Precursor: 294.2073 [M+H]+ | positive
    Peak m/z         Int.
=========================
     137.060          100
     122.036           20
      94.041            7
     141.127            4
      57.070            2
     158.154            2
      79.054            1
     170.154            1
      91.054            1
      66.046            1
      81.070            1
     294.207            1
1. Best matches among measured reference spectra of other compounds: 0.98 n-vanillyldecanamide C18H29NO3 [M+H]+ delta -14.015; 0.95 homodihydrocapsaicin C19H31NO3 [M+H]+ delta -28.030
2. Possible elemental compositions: C14H28FNO4 (-0.7 ppm), C10H27N7OS (+0.8 ppm), C17H27NO3 (+3.2 ppm), C15H29F2NS (+3.9 ppm)
3. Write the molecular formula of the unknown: C17H27NO3
4. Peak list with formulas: 141.127 C9H17O+; 137.060 C8H9O2+; 122.036 C7H6O2+; 94.041 C6H6O+
5. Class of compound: Phenols / Methoxyphenols
6. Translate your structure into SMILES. CCCCCCCCC(=O)NCc1ccc(O)c(OC)c1
7. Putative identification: Nonivamide
8. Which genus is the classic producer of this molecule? Capsicum
9. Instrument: Orbitrap ID-X
10. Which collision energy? merged NCE 15/20/60
